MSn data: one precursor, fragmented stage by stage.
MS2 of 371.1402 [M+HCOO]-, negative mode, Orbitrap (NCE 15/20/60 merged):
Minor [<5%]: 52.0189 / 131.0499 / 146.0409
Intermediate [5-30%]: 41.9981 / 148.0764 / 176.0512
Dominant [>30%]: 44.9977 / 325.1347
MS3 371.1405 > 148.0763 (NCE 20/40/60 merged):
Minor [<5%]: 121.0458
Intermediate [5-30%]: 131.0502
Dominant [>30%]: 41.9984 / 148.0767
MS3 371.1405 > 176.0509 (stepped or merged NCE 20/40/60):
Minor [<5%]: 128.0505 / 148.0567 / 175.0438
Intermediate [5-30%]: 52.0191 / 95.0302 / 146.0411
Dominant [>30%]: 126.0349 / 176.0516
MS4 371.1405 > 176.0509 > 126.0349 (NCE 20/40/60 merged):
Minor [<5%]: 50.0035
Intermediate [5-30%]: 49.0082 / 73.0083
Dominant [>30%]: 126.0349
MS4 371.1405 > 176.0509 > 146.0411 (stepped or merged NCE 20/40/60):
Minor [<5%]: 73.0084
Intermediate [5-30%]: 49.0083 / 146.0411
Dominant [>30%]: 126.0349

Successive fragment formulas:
C20H20FN2O4- -(C11H10FNO3)-> C9H10NO-
Q: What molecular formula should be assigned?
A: C19H19FN2O2
Q: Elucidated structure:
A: O=C(CCc1ccccc1)NC1CC(=O)N(c2ccc(F)cc2)C1
